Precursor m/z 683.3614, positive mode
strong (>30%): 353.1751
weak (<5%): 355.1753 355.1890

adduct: [2M+Na]+
formula: C18H23FN4O
fragments: 353.1751 C18H23FN4NaO+
instrument: Bruker timsTOF Pro 2
collision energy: 20 eV
ccs: 255.4
